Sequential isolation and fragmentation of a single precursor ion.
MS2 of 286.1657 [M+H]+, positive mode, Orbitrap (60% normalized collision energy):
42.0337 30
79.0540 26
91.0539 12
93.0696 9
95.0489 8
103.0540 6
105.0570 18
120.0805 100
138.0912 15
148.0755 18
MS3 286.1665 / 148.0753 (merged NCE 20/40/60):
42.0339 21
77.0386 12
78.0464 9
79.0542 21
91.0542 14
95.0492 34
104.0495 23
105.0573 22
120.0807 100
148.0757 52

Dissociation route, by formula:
C15H20N5O+, minus C6H10N4 gives C9H10NO+
Question: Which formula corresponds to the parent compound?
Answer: C15H19N5O
Question: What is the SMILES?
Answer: Cc1nnc(NC(=O)c2cccc(N(C)C)c2)n1C1CC1
